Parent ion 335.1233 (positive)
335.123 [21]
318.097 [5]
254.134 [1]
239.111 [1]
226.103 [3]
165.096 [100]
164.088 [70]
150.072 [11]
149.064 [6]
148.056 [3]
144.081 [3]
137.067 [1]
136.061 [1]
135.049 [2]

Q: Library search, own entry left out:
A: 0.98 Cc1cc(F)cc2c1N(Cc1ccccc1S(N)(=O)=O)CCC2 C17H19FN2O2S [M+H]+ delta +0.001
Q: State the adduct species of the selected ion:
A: [M+H]+
Q: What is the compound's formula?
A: C17H19FN2O2S
Q: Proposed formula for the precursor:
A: C17H20FN2O2S+
Q: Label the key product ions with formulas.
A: 318.097 C17H17FNO2S+, 164.088 C10H11FN+, 150.072 C9H9FN+
Q: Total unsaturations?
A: 9
Q: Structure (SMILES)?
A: Cc1cc(F)c2c(c1)CCCN2Cc1ccccc1S(N)(=O)=O
Q: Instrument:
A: Bruker timsTOF Pro 2
Q: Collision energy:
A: 20/40/60 eV combined
Q: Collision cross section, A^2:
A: 168.8
